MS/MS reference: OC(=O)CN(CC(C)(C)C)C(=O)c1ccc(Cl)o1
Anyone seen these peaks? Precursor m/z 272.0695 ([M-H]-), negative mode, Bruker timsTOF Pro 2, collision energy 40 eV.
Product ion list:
# Major (over 30%)
91.9906,192.1038
# Moderate (5 to 30%)
65.0039,92.9983,107.0380,134.0248,135.0318
# Minor (up to 5%)
63.9958,78.0117,120.0081
Collision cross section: 164.7
